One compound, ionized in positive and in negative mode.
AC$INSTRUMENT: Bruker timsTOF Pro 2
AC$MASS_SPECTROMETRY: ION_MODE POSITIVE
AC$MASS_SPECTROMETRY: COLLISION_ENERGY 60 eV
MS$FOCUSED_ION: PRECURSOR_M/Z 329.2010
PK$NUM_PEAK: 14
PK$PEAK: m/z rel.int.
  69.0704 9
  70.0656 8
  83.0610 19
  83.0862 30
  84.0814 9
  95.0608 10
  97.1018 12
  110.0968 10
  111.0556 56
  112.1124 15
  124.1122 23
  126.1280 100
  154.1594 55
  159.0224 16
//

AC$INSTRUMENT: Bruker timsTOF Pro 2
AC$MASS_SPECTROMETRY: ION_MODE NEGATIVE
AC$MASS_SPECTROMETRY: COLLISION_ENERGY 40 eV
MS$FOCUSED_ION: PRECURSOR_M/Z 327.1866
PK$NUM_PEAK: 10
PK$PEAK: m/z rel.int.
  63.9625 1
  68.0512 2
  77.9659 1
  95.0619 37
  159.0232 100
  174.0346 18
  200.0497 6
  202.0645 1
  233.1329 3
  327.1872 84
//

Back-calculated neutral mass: 328.1937 from 329.2010 as [M+H]+, 328.1939 from 327.1866 as [M-H]-.
Question: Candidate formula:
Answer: C15H28N4O2S
Question: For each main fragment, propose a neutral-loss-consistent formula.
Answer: from the [M-H]- precursor, 200.0497 C7H10N3O2S-, 159.0232 C5H7N2O2S-, 95.0619 C5H7N2-
Question: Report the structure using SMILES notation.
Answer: Cn1ncc(C)c1S(=O)(=O)NC(C)CN1CC(C)CC(C)C1
